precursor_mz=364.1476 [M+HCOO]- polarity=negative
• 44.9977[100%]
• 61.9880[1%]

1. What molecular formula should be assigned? C17H19F2N3O
2. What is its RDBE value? 9
3. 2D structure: O=C(C1CCC(F)(F)CC1)N1CC(n2cnc3ccccc32)C1
4. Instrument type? Orbitrap ID-X
5. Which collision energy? 60% (normalized)
